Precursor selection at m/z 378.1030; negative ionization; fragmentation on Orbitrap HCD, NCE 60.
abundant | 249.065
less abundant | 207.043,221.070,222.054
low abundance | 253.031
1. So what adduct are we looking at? [M-H]-
2. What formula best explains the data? C19H17N5O2S
3. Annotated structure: C(Sc1nc(N)c(C#N)c(-c2ccc(OCC3CC3)cc2)c1C#N)C(N)=O
4. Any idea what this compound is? BAY 60-6583
